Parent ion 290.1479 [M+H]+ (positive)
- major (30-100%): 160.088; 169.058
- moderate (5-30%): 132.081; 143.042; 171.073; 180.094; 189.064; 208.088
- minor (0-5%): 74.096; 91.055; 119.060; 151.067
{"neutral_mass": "289.1402", "formula": "C13H18F3N3O", "precursor_ion": "C13H19F3N3O+", "rdbe": "5", "smiles": "CC(C)N(C)C(=O)C1CCc2[nH]nc(C(F)(F)F)c2C1", "instrument": "Bruker timsTOF Pro 2", "collision_energy": "40 eV", "ccs": "161.8"}
